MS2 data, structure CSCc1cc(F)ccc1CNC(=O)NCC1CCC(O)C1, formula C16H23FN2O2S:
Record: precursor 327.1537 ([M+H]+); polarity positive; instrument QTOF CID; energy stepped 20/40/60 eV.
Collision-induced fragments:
77.039 43 C6H5+
81.070 52 C6H9+
103.055 73 C8H7+
116.107 46 C6H14NO+
123.061 999 C8H8F+
169.049 776 C9H10FS+
186.075 86 C9H13FNS+
309.143 21 C16H22FN2OS+
327.154 32 C16H24FN2O2S+
Collision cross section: 177.0
